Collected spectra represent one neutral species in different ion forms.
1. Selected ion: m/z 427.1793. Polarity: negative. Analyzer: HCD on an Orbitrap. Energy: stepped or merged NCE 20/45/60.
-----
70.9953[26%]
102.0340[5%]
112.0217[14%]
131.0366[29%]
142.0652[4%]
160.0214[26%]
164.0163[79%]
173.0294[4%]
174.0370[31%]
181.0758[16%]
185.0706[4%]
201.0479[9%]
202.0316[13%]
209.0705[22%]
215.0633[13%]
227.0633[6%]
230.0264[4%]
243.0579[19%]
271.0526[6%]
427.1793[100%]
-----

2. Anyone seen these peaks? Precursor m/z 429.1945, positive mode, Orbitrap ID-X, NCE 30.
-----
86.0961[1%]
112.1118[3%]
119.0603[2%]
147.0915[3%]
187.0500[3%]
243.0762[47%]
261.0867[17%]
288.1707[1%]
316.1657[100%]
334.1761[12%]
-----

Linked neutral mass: 428.1866 from 427.1793 as [M-H]-, 428.1872 from 429.1945 as [M+H]+
1. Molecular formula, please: C22H28N4O3S
2. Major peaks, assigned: from the [M-H]- precursor, 227.0633 C13H11N2S-, 215.0633 C12H11N2S-, 160.0214 C9H6NS-, 112.0217 C5H6NS-, 102.0340 C7H4N-
3. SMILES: CCN(CC)CCCN1C(=O)C(O)=C(C(=O)c2sc(C)nc2C)C1c1ccncc1
